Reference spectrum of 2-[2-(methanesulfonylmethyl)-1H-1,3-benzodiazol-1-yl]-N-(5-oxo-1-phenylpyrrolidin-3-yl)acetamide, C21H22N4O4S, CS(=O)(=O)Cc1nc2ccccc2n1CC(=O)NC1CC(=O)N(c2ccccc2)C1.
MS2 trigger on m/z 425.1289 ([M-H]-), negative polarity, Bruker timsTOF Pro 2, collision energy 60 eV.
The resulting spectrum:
(78.985 : 15) [CH3O2S-]
(130.053 : 19)
(143.061 : 50) [C9H7N2-]
(145.076 : 100) [C9H9N2-]
(147.057 : 14)
(168.056 : 24) [C10H6N3-]
